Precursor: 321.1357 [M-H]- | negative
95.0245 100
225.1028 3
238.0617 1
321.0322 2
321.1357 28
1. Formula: C18H18N4O2
2. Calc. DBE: 12
3. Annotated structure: n1ncccc1OC1CCCN(C(=O)c2c[nH]c3ccccc23)C1
4. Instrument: Orbitrap ID-X
5. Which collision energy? NCE 20
